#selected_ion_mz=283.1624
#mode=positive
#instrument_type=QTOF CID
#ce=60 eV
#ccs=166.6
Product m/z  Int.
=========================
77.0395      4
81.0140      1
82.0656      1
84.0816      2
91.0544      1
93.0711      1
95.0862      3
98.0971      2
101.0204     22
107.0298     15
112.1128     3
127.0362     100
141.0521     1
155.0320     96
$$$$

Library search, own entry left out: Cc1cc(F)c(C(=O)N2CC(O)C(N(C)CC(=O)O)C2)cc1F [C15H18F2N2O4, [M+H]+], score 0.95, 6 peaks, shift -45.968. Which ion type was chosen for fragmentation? [M+H]+. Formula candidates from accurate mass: C17H24ClF (+0.2 ppm), C15H20F2N2O (+2.7 ppm), C9H22N4O6 (+4.2 ppm); 17 CHNOPSFCl formulas within 10 ppm. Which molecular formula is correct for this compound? C15H20F2N2O. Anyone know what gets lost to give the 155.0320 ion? C7H16N2. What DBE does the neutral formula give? 6. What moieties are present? amide; primary amine; benzene ring; piperidine; aryl fluoride. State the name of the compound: 1-[1-(2,5-difluoro-4-methylbenzoyl)-3-methylpiperidin-2-yl]methanamine. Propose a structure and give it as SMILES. Cc1cc(F)c(C(=O)N2CCCC(C)C2CN)cc1F.
